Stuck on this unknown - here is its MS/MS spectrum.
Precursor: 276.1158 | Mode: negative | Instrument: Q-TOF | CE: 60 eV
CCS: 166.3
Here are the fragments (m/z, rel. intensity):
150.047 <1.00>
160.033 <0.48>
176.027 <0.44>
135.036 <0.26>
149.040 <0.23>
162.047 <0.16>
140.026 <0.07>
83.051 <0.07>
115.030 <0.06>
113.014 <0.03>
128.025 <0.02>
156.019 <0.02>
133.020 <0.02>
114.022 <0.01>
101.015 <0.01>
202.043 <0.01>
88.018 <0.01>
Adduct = [M-H]-
Formula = C14H16FN3O2
Smiles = CC(C)C1(C(=O)Nc2nc3ccc(F)cc3[nH]2)COC1
